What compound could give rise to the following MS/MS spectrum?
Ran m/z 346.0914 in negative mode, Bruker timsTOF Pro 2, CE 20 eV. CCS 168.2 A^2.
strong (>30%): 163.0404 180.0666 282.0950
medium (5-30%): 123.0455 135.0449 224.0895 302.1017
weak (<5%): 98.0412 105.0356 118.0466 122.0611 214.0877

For [M-H]- the neutral molecule weighs 346.0914 + 1.0073 = 347.0987.
10 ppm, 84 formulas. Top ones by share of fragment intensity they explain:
C10H14FN7O6 -0.8 ppm, 100%
C18H18FNO3S -1.3 ppm, 100%
C15H16F3NO5 +1.8 ppm, 100%
C11H15F2N7O2S +3.1 ppm, 100%
C13H21N3O4S2 +3.8 ppm, 100%
Coverage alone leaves C15H16F3NO5 and C10H14FN7O6 tied. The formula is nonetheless C15H16F3NO5 (+1.8 ppm, RDBE 7).
Formulas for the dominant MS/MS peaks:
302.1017 C14H15F3NO3-, loss of carbon dioxide (CO2)
282.0950 C14H14F2NO3-, loss of CHFO2
180.0666 C9H10NO3-, loss of C6H5F3O2
163.0404 C9H7O3-, loss of C6H8F3NO2
135.0449 C8H7O2-, loss of C7H8F3NO3
Fragmentation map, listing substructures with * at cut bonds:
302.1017 *C1(C(F)(F)F)CCN(C(=O)COc2cccc(OC)c2)C1
180.0666 *N(*)C(=O)COc1cccc(OC)c1
163.0404 *C(=O)COc1cccc(OC)c1
135.0449 *COc1cccc(OC)c1
Output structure COc1cccc(OCC(=O)N2CCC(C(=O)O)(C(F)(F)F)C2)c1, formula C15H16F3NO5.
Can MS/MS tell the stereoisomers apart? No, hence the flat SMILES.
